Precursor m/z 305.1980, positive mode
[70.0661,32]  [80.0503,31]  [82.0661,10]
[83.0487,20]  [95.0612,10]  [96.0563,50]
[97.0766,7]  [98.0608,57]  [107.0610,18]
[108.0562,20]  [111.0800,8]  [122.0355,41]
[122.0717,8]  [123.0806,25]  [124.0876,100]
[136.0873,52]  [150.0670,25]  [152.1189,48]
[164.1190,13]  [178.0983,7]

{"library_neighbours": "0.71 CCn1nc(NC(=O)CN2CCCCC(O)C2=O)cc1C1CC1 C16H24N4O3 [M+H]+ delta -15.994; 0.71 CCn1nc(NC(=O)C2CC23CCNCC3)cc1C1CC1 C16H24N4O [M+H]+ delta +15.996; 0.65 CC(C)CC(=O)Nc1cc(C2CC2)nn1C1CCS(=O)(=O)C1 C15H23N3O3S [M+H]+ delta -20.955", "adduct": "[M+H]+", "neutral_mass": "304.1899", "candidate_formulas": "C16H24N4O2 (+2.6 ppm), C16H32OS2 (+4.2 ppm), C15H28O6 (+7.0 ppm); 12 CHNOPSFCl formulas within 10 ppm", "formula": "C16H24N4O2", "smiles": "CCC(=O)N1CCC(C(=O)Nc2cc(C3CC3)n(CC)n2)C1", "instrument": "Bruker timsTOF Pro 2", "collision_energy": "60 eV", "ccs": "174.9"}
